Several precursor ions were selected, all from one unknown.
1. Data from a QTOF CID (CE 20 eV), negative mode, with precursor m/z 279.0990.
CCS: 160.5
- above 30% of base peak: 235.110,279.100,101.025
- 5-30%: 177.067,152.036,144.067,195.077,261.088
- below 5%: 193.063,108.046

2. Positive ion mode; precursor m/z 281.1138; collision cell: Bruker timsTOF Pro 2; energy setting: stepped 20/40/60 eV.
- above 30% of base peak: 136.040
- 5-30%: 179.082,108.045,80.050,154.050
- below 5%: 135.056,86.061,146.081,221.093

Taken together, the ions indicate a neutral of 280.1063 from 279.0990 as [M-H]-; 280.1065 from 281.1138 as [M+H]+.
Q: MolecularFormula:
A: C13H16N2O5
Q: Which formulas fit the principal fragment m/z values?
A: from the [M+H]+ precursor, 179.082 C9H11N2O2+, 154.050 C7H8NO3+, 136.040 C7H6NO2+, 108.045 C6H6NO+, 80.050 C5H6N+
Q: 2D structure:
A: Cc1ccc(C(=O)N2CCOCC2CC(=O)O)c(=O)[nH]1
